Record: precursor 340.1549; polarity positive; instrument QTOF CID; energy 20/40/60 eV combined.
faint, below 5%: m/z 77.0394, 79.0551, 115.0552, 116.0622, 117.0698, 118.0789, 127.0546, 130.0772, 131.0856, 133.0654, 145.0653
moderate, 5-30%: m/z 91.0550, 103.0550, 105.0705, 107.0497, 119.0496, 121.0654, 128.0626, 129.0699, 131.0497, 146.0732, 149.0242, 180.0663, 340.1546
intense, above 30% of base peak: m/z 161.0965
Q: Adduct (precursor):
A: [M+H]+
Q: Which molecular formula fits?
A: C20H21NO4
Q: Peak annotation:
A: 180.0663 C9H10NO3+, 161.0965 C11H13O+, 146.0732 C10H10O+, 131.0497 C9H7O+, 129.0699 C10H9+, 128.0626 C10H8+, 121.0654 C8H9O+, 91.0550 C7H7+
Q: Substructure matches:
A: carboxylic acid, amide, methoxy, benzene ring
Q: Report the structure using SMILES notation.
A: COc1cccc(C2CC(N(C)C(=O)c3ccc(C(=O)O)cc3)C2)c1
Q: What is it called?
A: 4-{methyl[(1r,3r)-3-(3-methoxyphenyl)cyclobutyl]carbamoyl}benzoic acid
